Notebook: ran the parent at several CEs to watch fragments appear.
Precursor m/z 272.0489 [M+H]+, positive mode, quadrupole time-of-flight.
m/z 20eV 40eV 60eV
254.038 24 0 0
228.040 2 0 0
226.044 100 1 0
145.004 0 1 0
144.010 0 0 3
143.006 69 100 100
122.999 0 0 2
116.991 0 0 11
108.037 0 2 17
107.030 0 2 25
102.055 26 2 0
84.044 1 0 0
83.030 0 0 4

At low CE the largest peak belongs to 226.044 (C11H10ClFNO+); by high CE, 143.006 (C7H5ClF+) is largest.
Fragments: 254.038 C12H10ClFNO2+; 226.044 C11H10ClFNO+; 143.006 C7H5ClF+; 108.037 C7H5F+; 107.030 C7H4F+; 102.055 C4H8NO2+
Formula: C12H11ClFNO3
Smiles: c1(Cl)cccc(F)c1CC(=O)NC1(C(=O)O)CC1
Name: 1-[2-(2-chloro-6-fluorophenyl)acetamido]cyclopropane-1-carboxylic acid
